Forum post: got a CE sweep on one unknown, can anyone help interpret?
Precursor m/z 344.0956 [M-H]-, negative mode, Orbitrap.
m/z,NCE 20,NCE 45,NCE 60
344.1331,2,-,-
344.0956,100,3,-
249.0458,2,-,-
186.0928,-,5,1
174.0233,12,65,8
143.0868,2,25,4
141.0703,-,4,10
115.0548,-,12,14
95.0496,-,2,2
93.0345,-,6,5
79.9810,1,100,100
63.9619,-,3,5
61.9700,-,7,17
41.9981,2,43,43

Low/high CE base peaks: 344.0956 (C18H18NO4S-) / 79.9810 (H2NO2S-).
Top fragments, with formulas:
174.0233 C6H8NO3S-; 143.0868 C11H11-; 115.0548 C9H7-; 79.9810 H2NO2S-; 61.9700 NOS-; 41.9981 CNO-
Predicted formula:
C18H19NO4S
Structure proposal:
Cc1cc(S(=O)(=O)NC(=O)C2CC23CCc2ccccc23)c(C)o1
